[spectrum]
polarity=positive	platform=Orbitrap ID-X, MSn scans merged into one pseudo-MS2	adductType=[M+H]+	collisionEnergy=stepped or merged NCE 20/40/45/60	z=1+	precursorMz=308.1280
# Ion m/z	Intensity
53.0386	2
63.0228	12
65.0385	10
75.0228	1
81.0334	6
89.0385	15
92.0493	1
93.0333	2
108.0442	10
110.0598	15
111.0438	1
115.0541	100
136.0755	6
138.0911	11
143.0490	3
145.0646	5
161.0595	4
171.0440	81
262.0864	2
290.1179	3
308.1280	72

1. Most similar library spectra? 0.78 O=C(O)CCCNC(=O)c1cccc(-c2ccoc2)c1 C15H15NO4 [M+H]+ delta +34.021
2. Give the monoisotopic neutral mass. 307.1208
3. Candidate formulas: C19H17NO3 (-0.4 ppm), C12H23ClN3O2P (-3.0 ppm), C14H20F3NOS (-3.4 ppm); 20 CHNOPSFCl formulas within 5 ppm
4. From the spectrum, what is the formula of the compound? C19H17NO3
5. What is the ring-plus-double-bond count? 12
6. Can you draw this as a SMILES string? c1cccc2cc(O)c(C(=O)Nc3ccc(OCC)cc3)cc12
